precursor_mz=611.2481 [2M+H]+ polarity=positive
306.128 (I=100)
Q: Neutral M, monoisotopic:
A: 305.1198
Q: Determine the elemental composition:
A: C15H19N3O2S
Q: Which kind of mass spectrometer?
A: Bruker timsTOF Pro 2
Q: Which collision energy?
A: 40 eV
Q: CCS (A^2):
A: 282.2
